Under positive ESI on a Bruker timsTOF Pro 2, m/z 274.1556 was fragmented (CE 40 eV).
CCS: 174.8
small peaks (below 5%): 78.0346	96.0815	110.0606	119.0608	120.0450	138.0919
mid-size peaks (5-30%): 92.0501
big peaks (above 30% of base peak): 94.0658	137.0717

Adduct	[M+H]+
Formula	C15H19N3O2
Smiles	CCC(NC(=O)c1cncc(C)c1)c1c(C)noc1C
